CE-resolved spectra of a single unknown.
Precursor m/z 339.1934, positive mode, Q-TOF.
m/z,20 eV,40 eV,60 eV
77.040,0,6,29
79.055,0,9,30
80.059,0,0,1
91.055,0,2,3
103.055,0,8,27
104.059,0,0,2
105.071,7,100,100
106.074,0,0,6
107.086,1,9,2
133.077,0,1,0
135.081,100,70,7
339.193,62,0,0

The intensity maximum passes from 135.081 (C9H11O+) at low energy to 105.071 (C8H9+) at high energy.
1. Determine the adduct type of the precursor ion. [M+H]+
2. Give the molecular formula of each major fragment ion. 135.081 C9H11O+; 105.071 C8H9+; 103.055 C8H7+; 79.055 C6H7+; 77.040 C6H5+
3. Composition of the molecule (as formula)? C18H22N6O
4. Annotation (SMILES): COc1ccc(C)cc1CN1CCN(c2ccc3nncn3n2)CC1
